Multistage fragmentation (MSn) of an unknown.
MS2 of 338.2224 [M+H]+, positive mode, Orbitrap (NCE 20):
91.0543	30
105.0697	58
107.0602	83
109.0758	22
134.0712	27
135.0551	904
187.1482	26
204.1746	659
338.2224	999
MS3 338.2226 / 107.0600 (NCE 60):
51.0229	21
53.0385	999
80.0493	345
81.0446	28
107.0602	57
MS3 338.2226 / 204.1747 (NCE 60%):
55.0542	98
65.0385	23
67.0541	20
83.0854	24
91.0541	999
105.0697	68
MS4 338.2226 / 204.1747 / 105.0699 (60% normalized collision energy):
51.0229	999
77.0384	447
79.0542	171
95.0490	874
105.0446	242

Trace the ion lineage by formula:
C21H28N3O+, minus C15H21NO gives C6H7N2+
C21H28N3O+, minus C7H6N2O gives C14H22N+, minus C6H13N gives C8H9+
{"formula": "C21H27N3O", "smiles": "O=C(NCC1(Cc2ccccc2)CCCCC1)C1CC1c1c[nH]cn1", "name": "rac-(1R,2R)-N-[(1-benzylcyclohexyl)methyl]-2-(1H-imidazol-4-yl)cyclopropane-1-carboxamide"}
